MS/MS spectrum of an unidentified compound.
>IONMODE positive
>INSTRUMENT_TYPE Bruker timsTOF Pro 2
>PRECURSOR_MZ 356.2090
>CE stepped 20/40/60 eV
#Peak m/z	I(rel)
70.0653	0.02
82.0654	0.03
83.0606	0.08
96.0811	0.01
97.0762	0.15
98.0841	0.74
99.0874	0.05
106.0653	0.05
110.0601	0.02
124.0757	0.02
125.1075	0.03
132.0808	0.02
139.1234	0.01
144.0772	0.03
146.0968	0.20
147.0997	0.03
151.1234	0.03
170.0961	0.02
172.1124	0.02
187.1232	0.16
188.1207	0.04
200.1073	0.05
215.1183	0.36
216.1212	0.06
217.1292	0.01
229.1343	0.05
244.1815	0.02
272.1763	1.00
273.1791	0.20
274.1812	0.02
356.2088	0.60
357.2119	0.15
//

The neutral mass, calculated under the [M+H]+ assumption, is 356.2090 - 1.0073 = 355.2017 Da.
Of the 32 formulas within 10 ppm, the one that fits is C19H25N5O2 (+2.5 ppm, RDBE 10).
Fragment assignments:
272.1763 C16H22N3O+, loss of C3H4N2O
215.1183 C13H15N2O+, loss of C6H11N3O
187.1232 C12H15N2+, loss of C7H11N3O2
146.0968 C10H12N+, loss of C9H14N4O2
98.0841 C5H10N2+, loss of C14H16N3O2
Fragment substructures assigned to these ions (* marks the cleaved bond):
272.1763 *CN1CCN(C2CCCN(c3ccccc3)C2=O)CC1
98.0841 *CN1CCN(*)CC1
The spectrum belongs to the C19H25N5O2 compound Cc1nnc(CN2CCN(C3CCCN(c4ccccc4)C3=O)CC2)o1.
